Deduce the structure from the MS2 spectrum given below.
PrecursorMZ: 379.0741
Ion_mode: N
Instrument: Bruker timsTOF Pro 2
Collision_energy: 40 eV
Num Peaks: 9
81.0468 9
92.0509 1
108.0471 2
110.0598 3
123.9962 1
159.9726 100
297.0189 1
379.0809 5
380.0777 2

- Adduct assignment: [M-H]-
- Which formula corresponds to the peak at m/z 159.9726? C6H4Cl2N-
- Neutral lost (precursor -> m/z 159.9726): C11H13N3O2
- What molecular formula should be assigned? C17H18Cl2N4O2
- RDBE: 10
- Candidate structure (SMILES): O=C(c1ccnn1C)N1CCCCC1C(=O)Nc1ccc(Cl)cc1Cl
